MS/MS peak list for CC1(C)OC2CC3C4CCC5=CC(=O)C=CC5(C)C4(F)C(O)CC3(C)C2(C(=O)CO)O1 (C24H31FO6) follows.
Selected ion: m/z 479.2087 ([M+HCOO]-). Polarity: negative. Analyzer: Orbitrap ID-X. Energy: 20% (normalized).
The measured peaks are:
strong (>30%): 44.9980 479.2074
medium (5-30%): 375.1601 413.1960 [C24H29O6-] 337.1433 [C21H21O4-] 357.1495
